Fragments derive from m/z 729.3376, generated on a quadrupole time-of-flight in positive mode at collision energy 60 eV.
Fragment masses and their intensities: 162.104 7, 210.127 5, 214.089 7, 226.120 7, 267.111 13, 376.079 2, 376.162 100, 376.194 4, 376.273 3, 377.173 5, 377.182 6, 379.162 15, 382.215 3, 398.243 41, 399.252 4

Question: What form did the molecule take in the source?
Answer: [2M+Na]+
Question: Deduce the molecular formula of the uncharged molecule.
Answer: C20H23N3O3
Question: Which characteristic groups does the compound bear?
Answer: amide, benzene ring, piperidine
Question: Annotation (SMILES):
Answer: Cc1ccc(C(=O)N2CCC(NC(=O)c3cc(C4CC4)on3)CC2)cc1
